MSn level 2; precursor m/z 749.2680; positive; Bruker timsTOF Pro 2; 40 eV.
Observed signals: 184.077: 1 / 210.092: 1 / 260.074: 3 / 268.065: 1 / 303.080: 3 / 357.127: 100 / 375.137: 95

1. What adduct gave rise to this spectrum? [2M+H]+
2. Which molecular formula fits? C19H22N2O4S
3. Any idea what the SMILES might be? CN(C(=O)c1cccc(S(=O)(=O)N2CCCC(O)C2)c1)c1ccccc1
4. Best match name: 3-[(3-hydroxypiperidin-1-yl)sulfonyl]-N-methyl-N-phenylbenzamide
